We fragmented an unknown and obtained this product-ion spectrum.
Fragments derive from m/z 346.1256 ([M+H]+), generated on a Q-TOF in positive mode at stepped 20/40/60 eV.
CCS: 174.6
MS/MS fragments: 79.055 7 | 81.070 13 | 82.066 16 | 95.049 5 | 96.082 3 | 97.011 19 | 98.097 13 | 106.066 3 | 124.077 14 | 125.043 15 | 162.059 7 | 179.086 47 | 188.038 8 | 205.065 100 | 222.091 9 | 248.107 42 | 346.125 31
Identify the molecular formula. C14H23N3O3S2. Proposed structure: CC(Cc1cccs1)NC(=O)N1CCC(CS(N)(=O)=O)CC1.
